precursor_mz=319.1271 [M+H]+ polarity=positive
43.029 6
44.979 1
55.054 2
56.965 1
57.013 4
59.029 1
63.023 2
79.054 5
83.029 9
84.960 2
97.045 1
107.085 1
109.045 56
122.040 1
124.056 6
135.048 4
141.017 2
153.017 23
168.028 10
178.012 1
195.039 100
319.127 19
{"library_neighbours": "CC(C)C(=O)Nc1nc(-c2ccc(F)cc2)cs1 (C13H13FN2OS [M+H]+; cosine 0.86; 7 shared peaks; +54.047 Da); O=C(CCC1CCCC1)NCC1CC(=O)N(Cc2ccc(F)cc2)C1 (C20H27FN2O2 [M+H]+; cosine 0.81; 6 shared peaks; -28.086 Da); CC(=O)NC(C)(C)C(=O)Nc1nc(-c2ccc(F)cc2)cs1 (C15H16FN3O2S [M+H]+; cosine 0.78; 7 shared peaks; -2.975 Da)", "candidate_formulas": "C15H21F2O3P (+0.6 ppm), C17H19FN2OS (-1.2 ppm), C10H23ClN2O7 (+1.4 ppm), C14H17F3N2O3 (+2.2 ppm), C10H16F2N8S (+3.6 ppm); 26 CHNOPSFCl formulas within 5 ppm", "formula": "C17H19FN2OS", "smiles": "O=C(CCC1CCCC1)Nc1nc(-c2ccc(F)cc2)cs1", "instrument": "Orbitrap ID-X, MSn scans merged into one pseudo-MS2", "collision_energy": "NCE 20/30/40/60 merged"}
